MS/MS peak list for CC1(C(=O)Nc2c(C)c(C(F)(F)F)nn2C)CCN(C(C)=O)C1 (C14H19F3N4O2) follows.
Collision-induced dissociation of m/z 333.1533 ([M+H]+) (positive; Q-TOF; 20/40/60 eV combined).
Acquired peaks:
82.0661/0.03 <C5H8N+>
84.0816/1.00 <C5H10N+>
112.0763/0.03 <C6H10NO+>
126.0918/0.20 <C7H12NO+>
180.0749/0.05 <C6H9F3N3+>
291.1438/0.06 <C12H18F3N4O+>
313.1478/0.35 <C14H19F2N4O2+>
333.1539/0.44 <C14H20F3N4O2+>
